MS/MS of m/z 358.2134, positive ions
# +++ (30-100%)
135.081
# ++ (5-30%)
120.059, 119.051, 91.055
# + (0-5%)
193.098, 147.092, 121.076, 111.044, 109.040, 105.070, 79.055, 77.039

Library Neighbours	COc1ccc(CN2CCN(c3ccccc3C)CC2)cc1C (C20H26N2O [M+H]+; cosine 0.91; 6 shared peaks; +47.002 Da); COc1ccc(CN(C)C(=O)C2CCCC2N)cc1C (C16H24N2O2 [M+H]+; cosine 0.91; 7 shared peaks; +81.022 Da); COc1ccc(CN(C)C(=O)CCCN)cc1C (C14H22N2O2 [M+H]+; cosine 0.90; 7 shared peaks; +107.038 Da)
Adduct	[M+H]+
Formula	C20H27N3O3
Smiles	COc1ccc(CN(C)C(=O)C2CCCOC2c2nccn2C)cc1C
Instrument	Bruker timsTOF Pro 2
Collision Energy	60 eV
Ccs	180.4
